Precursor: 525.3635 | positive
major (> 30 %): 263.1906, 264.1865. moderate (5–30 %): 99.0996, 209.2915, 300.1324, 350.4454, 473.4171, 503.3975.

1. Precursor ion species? [2M+H]+
2. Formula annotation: C14H22N4O
3. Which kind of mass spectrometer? Bruker timsTOF Pro 2
4. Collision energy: 20 eV
5. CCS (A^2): 222.3
